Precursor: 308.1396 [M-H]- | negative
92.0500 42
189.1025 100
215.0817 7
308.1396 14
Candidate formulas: C10H23N5O4S (-0.6 ppm), C15H23ClF3N (-0.8 ppm), C10H20F5N3O2 (-2.2 ppm), C18H19N3O2 (-2.8 ppm), C11H24FN5S2 (+3.8 ppm); 14 CHNOPSFCl formulas within 5 ppm
Formula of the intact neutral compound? C18H19N3O2
Rings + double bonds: 11
In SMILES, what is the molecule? Cc1ccc(NC(=O)Nc2ccccc2)cc1N1CCCC1=O
Instrument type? Orbitrap ID-X
Energy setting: NCE 15%
